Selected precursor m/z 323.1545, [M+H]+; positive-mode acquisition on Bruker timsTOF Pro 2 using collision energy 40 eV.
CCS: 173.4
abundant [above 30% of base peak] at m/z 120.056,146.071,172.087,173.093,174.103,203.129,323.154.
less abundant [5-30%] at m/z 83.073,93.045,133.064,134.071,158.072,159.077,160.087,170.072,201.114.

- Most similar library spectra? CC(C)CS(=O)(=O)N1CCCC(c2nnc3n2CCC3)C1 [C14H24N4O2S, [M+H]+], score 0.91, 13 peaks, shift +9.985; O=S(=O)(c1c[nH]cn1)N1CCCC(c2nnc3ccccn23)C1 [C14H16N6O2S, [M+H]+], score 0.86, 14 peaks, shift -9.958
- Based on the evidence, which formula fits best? C15H22N4O2S
- Peak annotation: 203.129 C11H15N4+; 174.103 C10H12N3+; 172.087 C10H10N3+; 146.071 C8H8N3+; 120.056 C6H6N3+
- List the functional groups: sulfonamide; pyridine; piperidine
- Suggested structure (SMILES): CCCCS(=O)(=O)N1CCCC(c2nnc3ccccn23)C1
